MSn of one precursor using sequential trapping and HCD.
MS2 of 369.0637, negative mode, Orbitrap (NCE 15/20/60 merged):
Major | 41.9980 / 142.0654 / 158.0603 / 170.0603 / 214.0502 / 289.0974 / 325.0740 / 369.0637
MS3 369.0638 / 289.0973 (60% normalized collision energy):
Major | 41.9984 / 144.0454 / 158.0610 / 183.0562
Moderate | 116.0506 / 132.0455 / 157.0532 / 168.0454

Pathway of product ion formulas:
C19H14ClN2O4-, minus CHClO2 gives C18H13N2O2-
adduct	[M-H]-
formula	C19H15ClN2O4
smiles	O=C(NC(Cc1cc(=O)[nH]c2ccccc12)C(=O)O)c1ccccc1Cl
